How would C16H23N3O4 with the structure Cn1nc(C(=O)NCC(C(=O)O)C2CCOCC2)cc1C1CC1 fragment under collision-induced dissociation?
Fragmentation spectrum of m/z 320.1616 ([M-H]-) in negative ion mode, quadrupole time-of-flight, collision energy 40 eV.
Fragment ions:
121.076 6 C7H9N2-
125.060 5 C7H9O2-
143.071 25 C7H11O3-
155.071 4 C8H11O3-
164.083 100 C8H10N3O-
320.161 8 C16H22N3O4-
